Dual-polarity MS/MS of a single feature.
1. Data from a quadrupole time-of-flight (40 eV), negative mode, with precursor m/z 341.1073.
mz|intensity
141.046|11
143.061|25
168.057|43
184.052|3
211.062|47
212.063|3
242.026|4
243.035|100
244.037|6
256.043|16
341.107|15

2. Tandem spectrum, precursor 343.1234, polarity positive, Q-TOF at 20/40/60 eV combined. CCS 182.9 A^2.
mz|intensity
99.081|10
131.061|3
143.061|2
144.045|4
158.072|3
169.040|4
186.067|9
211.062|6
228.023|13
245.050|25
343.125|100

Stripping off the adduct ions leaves 342.1146 from 341.1073 as [M-H]-; 342.1161 from 343.1234 as [M+H]+.
Neutral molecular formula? C17H18N4O2S. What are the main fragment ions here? from the [M-H]- precursor, 243.035 C11H7N4OS-, 211.062 C11H7N4O-. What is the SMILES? O=c1[nH]c(SCC2CCOCC2)nc2c1cnn2-c1ccccc1. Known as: 6-{[(oxan-4-yl)methyl]sulfanyl}-1-phenyl-1H,4H,5H-pyrazolo[3,4-d]pyrimidin-4-one.
